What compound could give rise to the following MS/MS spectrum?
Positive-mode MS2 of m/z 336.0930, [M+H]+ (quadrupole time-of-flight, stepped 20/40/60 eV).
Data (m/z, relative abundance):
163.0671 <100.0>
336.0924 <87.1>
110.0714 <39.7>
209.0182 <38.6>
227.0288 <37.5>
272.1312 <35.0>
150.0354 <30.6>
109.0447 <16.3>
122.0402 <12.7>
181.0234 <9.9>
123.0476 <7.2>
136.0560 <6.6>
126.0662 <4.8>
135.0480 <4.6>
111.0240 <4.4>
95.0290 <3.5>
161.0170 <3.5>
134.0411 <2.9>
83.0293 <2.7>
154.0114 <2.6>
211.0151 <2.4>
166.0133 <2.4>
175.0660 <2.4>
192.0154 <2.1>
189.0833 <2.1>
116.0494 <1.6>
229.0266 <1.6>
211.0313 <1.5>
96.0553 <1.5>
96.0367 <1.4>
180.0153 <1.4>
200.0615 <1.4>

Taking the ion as [M+H]+, the neutral mass is 336.0930 - 1.0073 = 335.0857 Da.
Formula: C14H14FN5O2S, +1.5 ppm, RDBE 10 (one of 79 candidates at 10 ppm).
Fragments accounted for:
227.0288 C9H8FN2O2S+, loss of C5H7N3
209.0182 C9H6FN2OS+, loss of C5H9N3O
181.0234 C8H6FN2S+, loss of C6H9N3O2
163.0671 C9H8FN2+, loss of C5H7N3O2S
110.0714 C5H8N3+, loss of C9H7FN2O2S
109.0447 C7H6F+, loss of C7H9N5O2S; fluorobenzyl
95.0290 C6H4F+, loss of C8H11N5O2S
Which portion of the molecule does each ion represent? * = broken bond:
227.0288 *S(=O)(=O)c1nccn1-c1cccc(F)c1
163.0671 *c1nccn1-c1cccc(F)c1
110.0714 *Cc1n[nH]c(CC)n1
95.0290 *c1cccc(F)c1
It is 5-ethyl-3-({[1-(3-fluorophenyl)-1H-imidazol-2-yl]sulfonyl}methyl)-1H-1,2,4-triazole, C14H14FN5O2S; SMILES string c1c(F)cccc1-n1ccnc1S(=O)(=O)Cc1n[nH]c(CC)n1.
